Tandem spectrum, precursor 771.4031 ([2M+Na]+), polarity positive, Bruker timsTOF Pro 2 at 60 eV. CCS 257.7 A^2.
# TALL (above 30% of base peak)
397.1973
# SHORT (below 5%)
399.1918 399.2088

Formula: C18H26N6O3
